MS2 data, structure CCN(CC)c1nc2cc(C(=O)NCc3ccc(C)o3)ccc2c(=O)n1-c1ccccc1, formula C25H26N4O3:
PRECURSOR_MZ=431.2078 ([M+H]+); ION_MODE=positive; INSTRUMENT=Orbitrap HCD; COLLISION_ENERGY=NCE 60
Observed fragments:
{"peaks": [[95.0490, 0.30], [147.0916, 0.08], [216.0767, 0.15], [219.0553, 0.11], [220.0631, 0.16], [221.0708, 0.24], [247.0500, 0.08], [264.0764, 1.00], [276.0767, 0.23], [309.1345, 0.20], [321.1345, 0.10], [358.1181, 0.09]]}
